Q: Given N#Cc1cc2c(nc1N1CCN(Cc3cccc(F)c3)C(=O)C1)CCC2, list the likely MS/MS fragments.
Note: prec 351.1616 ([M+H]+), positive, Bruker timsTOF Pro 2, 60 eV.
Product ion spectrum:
{109.045, 100}
{184.087, 14}
{186.103, 12}
{83.030, 11}
{172.087, 10}
{200.119, 10}
{198.103, 4}
{159.090, 4}
{145.077, 3}
{118.065, 3}
{173.096, 2}
{143.061, 2}
